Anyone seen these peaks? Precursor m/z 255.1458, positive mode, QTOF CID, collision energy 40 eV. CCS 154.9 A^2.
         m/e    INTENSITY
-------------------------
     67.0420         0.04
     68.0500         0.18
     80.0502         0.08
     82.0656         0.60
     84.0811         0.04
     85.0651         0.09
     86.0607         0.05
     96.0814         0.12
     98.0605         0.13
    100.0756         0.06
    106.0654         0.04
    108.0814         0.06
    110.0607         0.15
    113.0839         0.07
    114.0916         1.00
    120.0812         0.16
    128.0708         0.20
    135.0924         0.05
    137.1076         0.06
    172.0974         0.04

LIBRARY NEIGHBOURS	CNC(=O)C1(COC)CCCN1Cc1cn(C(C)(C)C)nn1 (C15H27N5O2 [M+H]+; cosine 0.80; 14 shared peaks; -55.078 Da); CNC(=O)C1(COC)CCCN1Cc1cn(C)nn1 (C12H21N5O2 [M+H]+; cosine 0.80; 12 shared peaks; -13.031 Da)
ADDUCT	[M+H]+
NEUTRAL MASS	254.1379
FORMULA	C11H18N4O3
SMILES	COCC1(C(=O)O)CCCN1Cc1cn(C)nn1
